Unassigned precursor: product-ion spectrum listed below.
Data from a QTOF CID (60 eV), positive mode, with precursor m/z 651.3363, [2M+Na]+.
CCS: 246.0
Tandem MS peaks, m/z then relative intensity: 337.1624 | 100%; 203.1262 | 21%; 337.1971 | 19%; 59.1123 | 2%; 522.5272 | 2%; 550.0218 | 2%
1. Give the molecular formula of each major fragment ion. 203.1262 C9H16N4Na+
2. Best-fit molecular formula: C17H22N4O2
3. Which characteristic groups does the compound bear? amide, benzene ring, piperidine
4. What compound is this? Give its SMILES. CCn1cnnc1C1CCN(C(=O)COc2ccccc2)CC1
